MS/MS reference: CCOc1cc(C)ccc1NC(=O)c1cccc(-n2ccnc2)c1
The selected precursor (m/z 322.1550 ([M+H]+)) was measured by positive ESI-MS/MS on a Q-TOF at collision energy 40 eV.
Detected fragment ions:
143.0611 5
144.0692 100
171.0564 6
264.1142 20
265.1214 20
276.1140 39
293.1165 11
294.1236 6
